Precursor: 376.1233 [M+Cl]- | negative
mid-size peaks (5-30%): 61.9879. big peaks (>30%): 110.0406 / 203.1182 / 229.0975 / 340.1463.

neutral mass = 341.1540
candidate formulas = C19H20FN3O2 (-0.2 ppm), C13H28ClN3O3S (-0.3 ppm), C15H29Cl2NO3 (+4.2 ppm); 23 CHNOPSFCl formulas within 5 ppm
formula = C19H20FN3O2
precursor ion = C19H20ClFN3O2-
fragments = 340.1463 C19H19FN3O2-; 203.1182 C12H15N2O-; 110.0406 C6H5FN-
neutral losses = ClH (hydrogen chloride) to 340.1463
smiles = N1(C(=O)CC)CCc2ccc(NC(=O)Nc3ccccc3F)cc2C1
instrument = Orbitrap ID-X
collision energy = NCE 20
